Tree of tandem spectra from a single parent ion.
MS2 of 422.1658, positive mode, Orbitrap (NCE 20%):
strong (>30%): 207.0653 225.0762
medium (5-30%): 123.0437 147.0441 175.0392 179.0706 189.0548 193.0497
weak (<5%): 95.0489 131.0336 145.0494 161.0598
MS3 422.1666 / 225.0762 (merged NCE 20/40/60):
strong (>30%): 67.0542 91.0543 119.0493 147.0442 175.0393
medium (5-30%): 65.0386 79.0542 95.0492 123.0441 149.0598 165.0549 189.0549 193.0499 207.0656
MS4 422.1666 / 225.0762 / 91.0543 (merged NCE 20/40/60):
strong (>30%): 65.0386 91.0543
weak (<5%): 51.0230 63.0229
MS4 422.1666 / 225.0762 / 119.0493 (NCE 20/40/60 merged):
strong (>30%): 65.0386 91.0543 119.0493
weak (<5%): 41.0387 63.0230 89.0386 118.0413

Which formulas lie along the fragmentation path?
C17H28NO11+, minus C6H15NO6 gives C11H13O5+, minus C4H6O5 gives C7H7+
C17H28NO11+, minus C6H15NO6 gives C11H13O5+, minus C3H6O4 gives C8H7O+
1. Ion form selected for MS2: [M+NH4]+
2. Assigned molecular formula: C17H24O11
3. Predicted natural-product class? Terpenoids; Monoterpenoids
4. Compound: Gardenoside
5. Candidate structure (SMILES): OC1C(OC2OC=C(C(=O)OC)C3C=CC(O)(CO)C23)OC(CO)C(O)C1O
6. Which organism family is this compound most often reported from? Rubiaceae
